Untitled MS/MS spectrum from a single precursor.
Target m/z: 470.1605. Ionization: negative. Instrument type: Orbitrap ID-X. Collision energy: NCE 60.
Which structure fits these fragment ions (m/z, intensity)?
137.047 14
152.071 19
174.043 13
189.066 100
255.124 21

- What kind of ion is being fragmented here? [M+Cl]-
- Write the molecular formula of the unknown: C23H25N5O4
- Canonical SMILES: COc1cc(NC(=O)Nc2cccc(-c3ccc(N4CCOCC4)nn3)c2)cc(OC)c1
- Record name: 3-(3,5-DIMETHOXYPHENYL)-1-{3-[6-(MORPHOLIN-4-YL)PYRIDAZIN-3-YL]PHENYL}UREA
